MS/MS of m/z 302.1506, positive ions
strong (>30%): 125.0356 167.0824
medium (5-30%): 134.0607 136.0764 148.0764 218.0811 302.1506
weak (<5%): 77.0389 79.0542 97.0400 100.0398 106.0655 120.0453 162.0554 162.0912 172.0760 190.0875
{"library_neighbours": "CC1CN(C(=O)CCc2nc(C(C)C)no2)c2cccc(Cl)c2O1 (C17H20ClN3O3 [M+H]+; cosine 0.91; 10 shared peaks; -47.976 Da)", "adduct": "[M+H]+", "formula": "C16H19N3O3", "fragments": "167.0824 C8H11N2O2+, 148.0764 C9H10NO+, 136.0764 C8H10NO+, 134.0607 C8H8NO+, 125.0356 C5H5N2O2+", "smiles": "CC(C)c1noc(CCC(=O)N2CCOc3ccccc32)n1", "instrument": "Bruker timsTOF Pro 2", "collision_energy": "20/40/60 eV combined", "ccs": "172.2"}
